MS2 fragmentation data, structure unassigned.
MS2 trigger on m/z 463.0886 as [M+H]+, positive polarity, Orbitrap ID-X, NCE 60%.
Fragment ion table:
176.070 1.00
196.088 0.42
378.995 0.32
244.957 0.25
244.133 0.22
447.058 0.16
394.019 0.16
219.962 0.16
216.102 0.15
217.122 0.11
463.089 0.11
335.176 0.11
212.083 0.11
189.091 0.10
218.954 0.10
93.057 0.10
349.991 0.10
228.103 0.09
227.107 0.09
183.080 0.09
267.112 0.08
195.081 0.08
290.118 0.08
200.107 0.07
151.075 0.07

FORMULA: C21H23IN2O2
GROUPS: methoxy; aniline nitrogen; benzene ring
SMILES: COc1cc2c(cc1OC)C(Nc1ccc(I)cc1)=NC1(CCCC1)C2
